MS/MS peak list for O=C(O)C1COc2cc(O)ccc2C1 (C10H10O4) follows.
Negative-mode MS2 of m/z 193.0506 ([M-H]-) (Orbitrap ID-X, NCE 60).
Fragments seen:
# ProductMz	norm. int.	label
149.0602	12	C9H9O2-
108.0211	7	C6H4O2-
107.0498	12	C7H7O-
105.0705	20	C8H9-
79.0550	7	C6H7-
44.9977	7	CHO2-
41.0029	100	C2HO-
